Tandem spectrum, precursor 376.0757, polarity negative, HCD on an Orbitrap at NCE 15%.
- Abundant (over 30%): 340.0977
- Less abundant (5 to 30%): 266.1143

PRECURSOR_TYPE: [M+Cl]-. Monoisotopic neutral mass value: 341.1059. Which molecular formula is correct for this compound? C15H15N7OS. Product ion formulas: 340.0977 C15H14N7OS-. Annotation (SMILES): Cc1cc(C)n2nc(SCC(=O)NN=Cc3cccnc3)nc2n1.
